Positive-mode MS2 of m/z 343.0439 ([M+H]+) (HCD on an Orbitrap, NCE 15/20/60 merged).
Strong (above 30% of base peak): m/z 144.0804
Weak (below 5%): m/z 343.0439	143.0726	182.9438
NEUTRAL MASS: 342.0368
FORMULA: C17H15BrN2O
FRAGMENTS: 144.0804 C10H10N+, 143.0726 C10H9N+
GROUPS: amide, benzene ring, indole, aryl bromide
SMILES: Cc1cc2cc(CNC(=O)c3ccc(Br)cc3)ccc2[nH]1
